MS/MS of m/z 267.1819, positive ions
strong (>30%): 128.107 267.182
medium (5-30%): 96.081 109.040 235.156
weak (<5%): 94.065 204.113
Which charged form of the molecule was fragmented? [M+H]+
Molecular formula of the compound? C13H22N4O2
Substructure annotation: amide, methoxy, tertiary amine, pyrrolidine, pyrazole
Tentative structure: COC1CC(CN(C)C(=O)c2cnn(C)c2)N(C)C1
Which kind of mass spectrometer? Bruker timsTOF Pro 2
Energy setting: 20 eV
Collision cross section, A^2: 159.4
